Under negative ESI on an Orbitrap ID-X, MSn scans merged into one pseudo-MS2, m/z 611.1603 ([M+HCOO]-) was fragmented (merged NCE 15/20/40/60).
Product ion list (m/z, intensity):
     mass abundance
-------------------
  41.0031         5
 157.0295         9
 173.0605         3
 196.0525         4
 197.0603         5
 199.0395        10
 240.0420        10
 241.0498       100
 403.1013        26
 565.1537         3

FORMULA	C26H30O14
CLASS	Phenylpropanoids and polyketides / 2-arylbenzofuran flavonoids
SMILES	OCC1OC(Oc2cc(O)cc(-c3cc4ccc(OC5OC(CO)C(O)C(O)C5O)cc4o3)c2)C(O)C(O)C1O
NAME	Mulberroside F
MAIN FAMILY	Moraceae
